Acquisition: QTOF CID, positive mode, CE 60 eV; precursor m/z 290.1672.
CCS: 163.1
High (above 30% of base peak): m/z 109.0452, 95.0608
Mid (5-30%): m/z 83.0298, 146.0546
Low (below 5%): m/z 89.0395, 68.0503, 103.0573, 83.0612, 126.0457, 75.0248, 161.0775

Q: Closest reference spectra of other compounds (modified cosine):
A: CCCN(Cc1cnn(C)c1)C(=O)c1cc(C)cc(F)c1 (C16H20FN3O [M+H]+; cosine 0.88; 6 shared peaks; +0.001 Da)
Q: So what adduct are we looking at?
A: [M+H]+
Q: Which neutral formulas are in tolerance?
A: C8H22ClF2N7 (+2.1 ppm), C16H20FN3O (+3.1 ppm), C11H20F5N3 (+7.6 ppm), C9H17F2N9 (+8.4 ppm); 13 CHNOPSFCl formulas within 10 ppm
Q: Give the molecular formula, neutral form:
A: C16H20FN3O
Q: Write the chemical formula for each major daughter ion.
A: 146.0546 C10H7F+; 109.0452 C7H6F+; 95.0608 C5H7N2+
Q: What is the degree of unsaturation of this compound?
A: 8
Q: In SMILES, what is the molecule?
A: Cc1c[nH]c(CNC(=O)CC(C)Cc2cccc(F)c2)n1
